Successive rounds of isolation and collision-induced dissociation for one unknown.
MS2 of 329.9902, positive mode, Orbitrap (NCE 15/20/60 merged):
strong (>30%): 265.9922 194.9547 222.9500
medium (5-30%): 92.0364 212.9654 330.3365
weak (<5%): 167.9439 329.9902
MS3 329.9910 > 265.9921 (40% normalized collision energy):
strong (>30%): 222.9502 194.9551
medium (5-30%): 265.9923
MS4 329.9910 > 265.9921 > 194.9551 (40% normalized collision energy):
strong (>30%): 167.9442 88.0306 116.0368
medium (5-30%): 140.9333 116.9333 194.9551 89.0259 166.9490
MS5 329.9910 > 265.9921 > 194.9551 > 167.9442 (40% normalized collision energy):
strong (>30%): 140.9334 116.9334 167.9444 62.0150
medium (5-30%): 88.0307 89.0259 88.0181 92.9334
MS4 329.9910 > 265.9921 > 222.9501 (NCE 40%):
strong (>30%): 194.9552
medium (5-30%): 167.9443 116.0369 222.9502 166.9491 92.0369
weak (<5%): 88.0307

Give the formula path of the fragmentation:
C11H13BrN3O2S+ -(CH4OS)-> C10H9BrN3O+ -(C3H5NO)-> C7H4BrN2+ -(CHN)-> C6H3BrN+
C11H13BrN3O2S+ -(CH4OS)-> C10H9BrN3O+ -(C2H5N)-> C8H4BrN2O+
ADDUCT	[M+H]+
FORMULA	C11H12BrN3O2S
SMILES	O=C(NCC[S+](C)[O-])c1ccc2c(Br)cnn2c1
